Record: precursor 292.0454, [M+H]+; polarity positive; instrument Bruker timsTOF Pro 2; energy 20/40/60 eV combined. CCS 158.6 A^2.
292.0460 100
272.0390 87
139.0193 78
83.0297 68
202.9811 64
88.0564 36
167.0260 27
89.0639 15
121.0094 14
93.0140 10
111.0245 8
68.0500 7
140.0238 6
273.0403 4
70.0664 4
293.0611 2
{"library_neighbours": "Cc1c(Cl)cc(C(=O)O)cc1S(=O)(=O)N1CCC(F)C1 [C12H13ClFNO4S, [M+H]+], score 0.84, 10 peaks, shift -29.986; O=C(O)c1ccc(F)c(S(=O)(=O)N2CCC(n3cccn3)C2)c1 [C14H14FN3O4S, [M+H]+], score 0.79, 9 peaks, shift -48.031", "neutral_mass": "291.0377", "formula": "C11H11F2NO4S", "fragments": "272.0390 C11H11FNO4S+; 202.9811 C7H4FO4S+; 139.0193 C7H4FO2+", "smiles": "O=C(O)c1ccc(S(=O)(=O)N2CCC(F)C2)cc1F"}
